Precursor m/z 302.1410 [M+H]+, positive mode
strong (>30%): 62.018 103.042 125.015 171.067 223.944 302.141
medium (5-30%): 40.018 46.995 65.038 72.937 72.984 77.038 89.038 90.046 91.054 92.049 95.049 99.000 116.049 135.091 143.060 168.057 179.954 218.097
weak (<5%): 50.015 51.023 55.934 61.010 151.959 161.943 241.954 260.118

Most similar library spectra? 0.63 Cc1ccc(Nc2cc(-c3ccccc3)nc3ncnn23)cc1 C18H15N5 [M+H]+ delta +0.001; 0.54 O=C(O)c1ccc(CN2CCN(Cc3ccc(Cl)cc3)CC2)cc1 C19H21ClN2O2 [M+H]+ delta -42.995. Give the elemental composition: C17H20ClN3. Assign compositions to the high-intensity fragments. 125.015 C7H6Cl+; 103.042 C7H5N+; 89.038 C7H5+. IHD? 9. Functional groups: tertiary amine; benzene ring; pyridine; piperazine; aryl chloride. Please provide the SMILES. Clc1cccc(CN2CCN(Cc3cccnc3)CC2)c1. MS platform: Orbitrap ID-X, MSn scans merged into one pseudo-MS2. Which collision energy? stepped or merged NCE 20/40/45/60.
